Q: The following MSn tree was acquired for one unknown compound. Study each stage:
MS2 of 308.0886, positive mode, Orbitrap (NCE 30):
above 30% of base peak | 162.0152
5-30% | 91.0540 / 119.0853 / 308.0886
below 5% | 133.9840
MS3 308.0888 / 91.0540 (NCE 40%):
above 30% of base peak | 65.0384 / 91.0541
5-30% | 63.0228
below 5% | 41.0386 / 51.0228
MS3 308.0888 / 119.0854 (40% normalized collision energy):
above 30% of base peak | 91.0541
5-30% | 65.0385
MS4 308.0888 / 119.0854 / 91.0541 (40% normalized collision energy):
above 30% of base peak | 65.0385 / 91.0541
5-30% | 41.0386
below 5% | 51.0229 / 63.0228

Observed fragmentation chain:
C14H18N3OS2+, minus C7H11N3OS2 gives C7H7+
C14H18N3OS2+, minus C5H7N3OS2 gives C9H11+, minus C2H4 gives C7H7+
- So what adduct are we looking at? [M+H]+
- What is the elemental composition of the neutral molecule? C14H17N3OS2
- Deduced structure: CCSc1nnc(NC(=O)C(CC)c2ccccc2)s1
